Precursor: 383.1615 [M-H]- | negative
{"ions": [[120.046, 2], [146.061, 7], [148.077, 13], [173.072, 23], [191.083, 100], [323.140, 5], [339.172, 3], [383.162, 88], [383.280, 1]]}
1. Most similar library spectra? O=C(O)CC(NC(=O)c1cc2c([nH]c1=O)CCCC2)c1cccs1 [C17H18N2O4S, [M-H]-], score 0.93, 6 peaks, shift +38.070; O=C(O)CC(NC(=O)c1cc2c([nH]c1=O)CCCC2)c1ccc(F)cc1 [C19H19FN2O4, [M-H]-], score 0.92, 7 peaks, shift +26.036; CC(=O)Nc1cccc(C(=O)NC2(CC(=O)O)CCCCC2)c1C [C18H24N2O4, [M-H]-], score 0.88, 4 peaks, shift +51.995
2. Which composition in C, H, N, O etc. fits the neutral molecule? C21H24N2O5
3. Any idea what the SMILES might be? c1c(OC)cccc1C(C)(CC(=O)O)NC(=O)c1cc2c([nH]c1=O)CCCC2
4. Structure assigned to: 3-(3-methoxyphenyl)-3-[(2-oxo-1,2,5,6,7,8-hexahydroquinolin-3-yl)formamido]butanoic acid
5. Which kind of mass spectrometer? Bruker timsTOF Pro 2
6. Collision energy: stepped 20/40/60 eV
7. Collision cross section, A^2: 197.4
